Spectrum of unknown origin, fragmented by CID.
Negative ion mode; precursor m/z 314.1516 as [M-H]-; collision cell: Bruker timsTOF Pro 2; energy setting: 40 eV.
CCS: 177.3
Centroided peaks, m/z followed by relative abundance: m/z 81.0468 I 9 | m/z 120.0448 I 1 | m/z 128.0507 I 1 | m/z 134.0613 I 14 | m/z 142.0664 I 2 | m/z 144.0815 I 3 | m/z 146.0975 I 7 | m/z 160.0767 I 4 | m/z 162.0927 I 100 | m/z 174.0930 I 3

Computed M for [M-H]-: 314.1516 + 1.0073 = 315.1589
Tolerance 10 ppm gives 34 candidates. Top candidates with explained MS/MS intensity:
C17H21N3O3 +1.9 ppm, 100%
C11H22N7O2P +5.1 ppm, 100%
C10H18FN9O2 +6.8 ppm, 100%
Tied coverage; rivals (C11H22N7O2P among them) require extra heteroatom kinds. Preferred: C17H21N3O3, +1.9 ppm, RDBE 9.
Peak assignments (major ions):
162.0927 C10H12NO-, loss of C7H8N2O2
160.0767 C10H10NO-, loss of C7H10N2O2
146.0975 C10H12N-, loss of C7H8N2O3
134.0613 C8H8NO-, loss of C9H12N2O2
81.0468 C4H5N2-, loss of C13H15NO3
Formula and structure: C17H21N3O3; CC1CCN(C(=O)COCc2ccnn2C)c2c(O)cccc21
Note: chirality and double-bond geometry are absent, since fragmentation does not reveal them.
